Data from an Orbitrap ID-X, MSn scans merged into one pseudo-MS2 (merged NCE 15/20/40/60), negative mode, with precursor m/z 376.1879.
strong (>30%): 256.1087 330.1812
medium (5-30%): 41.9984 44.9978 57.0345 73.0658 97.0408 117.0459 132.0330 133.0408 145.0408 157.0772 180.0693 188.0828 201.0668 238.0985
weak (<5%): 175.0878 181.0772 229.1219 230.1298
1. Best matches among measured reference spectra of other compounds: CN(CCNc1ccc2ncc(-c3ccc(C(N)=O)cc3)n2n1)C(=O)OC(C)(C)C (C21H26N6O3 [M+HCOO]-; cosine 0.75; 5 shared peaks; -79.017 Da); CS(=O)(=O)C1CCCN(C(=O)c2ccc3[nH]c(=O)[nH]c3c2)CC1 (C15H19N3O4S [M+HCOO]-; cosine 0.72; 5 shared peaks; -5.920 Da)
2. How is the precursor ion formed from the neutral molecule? [M+HCOO]-
3. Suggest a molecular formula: C18H25N3O3
4. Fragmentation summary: 330.1812 C18H24N3O3-; 256.1087 C14H14N3O2-; 201.0668 C11H9N2O2-; 157.0772 C10H9N2-; 133.0408 C7H5N2O-; 117.0459 C7H5N2-; 44.9978 CHO2-; 41.9984 CNO-
5. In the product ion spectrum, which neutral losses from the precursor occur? CH2O2 (formic acid from the adduct) to 330.1812
6. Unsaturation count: 8
7. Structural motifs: amide; aniline nitrogen; carbamate; benzene ring
8. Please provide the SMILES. CC(C)(C)OC(=O)N1CC(Nc2ccccc2NC(=O)C2CC2)C1
